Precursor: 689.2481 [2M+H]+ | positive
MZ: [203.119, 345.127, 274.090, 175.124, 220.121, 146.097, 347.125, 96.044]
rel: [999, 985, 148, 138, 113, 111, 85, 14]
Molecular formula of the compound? C18H20N2O3S
Major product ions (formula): 274.090 C15H16NO2S+, 203.119 C12H15N2O+, 175.124 C11H15N2+, 146.097 C10H12N+
Connectivity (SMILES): CN1CCC(Nc2cccc(CS(=O)(=O)c3ccccc3)c2)C1=O
Instrument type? Bruker timsTOF Pro 2
Collision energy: 40 eV
Collision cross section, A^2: 255.0
